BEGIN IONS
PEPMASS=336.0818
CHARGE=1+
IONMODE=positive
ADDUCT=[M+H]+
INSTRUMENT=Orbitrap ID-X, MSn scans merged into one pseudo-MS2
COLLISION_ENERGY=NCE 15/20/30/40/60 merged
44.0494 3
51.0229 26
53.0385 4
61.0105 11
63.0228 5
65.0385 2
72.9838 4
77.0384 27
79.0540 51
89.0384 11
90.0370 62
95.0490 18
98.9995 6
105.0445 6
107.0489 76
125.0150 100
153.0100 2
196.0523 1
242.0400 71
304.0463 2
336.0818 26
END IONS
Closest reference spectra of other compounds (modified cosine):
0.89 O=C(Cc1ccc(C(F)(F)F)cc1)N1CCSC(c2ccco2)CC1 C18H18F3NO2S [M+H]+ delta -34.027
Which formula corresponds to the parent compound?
C17H18ClNO2S
Interpreted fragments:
242.0400 C11H13ClNOS+, 125.0150 C7H6Cl+, 107.0489 C7H7O+, 95.0490 C6H7O+, 90.0370 C3H8NS+, 79.0540 C6H7+, 77.0384 C6H5+, 51.0229 C4H3+
Signature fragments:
125.0150 = chlorobenzyl; 77.0384 = phenyl
Does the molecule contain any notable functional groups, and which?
amide; thioether; benzene ring; furan; aryl chloride
Structure, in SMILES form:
O=C(Cc1ccccc1Cl)N1CCSC(c2ccco2)CC1
